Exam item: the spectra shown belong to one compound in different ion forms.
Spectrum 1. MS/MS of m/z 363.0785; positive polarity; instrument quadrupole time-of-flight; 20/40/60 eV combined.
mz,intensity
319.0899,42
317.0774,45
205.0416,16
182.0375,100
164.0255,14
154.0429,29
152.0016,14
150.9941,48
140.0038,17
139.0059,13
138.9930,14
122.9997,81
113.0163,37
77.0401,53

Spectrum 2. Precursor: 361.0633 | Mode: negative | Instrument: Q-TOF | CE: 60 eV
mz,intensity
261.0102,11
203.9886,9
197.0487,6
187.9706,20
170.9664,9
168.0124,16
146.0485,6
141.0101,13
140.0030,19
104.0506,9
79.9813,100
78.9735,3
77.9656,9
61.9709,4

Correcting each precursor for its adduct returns 362.0712 from 363.0785 as [M+H]+; 362.0706 from 361.0633 as [M-H]-.
Question: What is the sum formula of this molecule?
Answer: C14H19ClN2O5S
Question: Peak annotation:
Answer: from the [M+H]+ precursor, 317.0774 C13H18ClN2O3S+; 182.0375 C9H9ClNO+; 150.9941 C8H4ClO+; 122.9997 C7H4Cl+; 77.0401 C6H5+
Question: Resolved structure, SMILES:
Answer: CCCC(NS(=O)(=O)c1cc(C(=O)NC)cc(Cl)c1C)C(=O)O
